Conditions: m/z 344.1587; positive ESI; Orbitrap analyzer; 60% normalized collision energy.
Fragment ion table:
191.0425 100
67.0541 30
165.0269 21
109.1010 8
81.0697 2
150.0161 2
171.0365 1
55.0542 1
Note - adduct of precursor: [M+H]+. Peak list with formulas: 191.0425 C7H6F3N2O+, 165.0269 C5H4F3N2O+, 109.1010 C8H13+, 67.0541 C5H7+. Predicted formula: C16H20F3N3O2. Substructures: amide; trifluoromethyl. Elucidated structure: CC(C(=O)NCCC1=CCCCC1)n1nc(C(F)(F)F)ccc1=O.
